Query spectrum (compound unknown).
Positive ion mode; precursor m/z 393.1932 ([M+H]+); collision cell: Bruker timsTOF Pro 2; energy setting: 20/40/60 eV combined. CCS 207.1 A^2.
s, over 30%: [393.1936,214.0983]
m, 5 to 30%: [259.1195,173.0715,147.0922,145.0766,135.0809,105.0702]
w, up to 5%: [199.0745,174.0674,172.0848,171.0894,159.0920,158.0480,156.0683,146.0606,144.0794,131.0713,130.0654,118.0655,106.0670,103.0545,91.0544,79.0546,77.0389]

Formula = C22H24N4O3
Groups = amide, methoxy, benzene ring, pyrazole
Smiles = COc1ccccc1C(C)NC(=O)C(=O)Nc1cc(C)nn1-c1ccc(C)cc1
